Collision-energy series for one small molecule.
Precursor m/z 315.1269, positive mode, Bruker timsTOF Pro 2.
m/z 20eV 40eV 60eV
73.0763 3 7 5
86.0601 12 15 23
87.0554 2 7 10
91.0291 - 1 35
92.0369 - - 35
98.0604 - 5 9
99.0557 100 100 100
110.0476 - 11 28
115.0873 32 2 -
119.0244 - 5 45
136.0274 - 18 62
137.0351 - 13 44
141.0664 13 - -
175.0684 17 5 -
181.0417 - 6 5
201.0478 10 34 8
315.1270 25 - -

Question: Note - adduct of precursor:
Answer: [M+H]+
Question: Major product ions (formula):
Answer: 201.0478 C8H7F2N2O2+; 175.0684 C7H9F2N2O+; 141.0664 C6H9N2O2+; 137.0351 C6H5N2O2+; 119.0244 C6H3N2O+; 115.0873 C5H11N2O+; 110.0476 C5H6N2O+; 99.0557 C4H7N2O+
Question: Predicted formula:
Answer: C13H16F2N4O3
Question: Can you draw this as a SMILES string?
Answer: O=C1CCN(C(=O)Nc2cccnc2OCC(F)F)CCN1
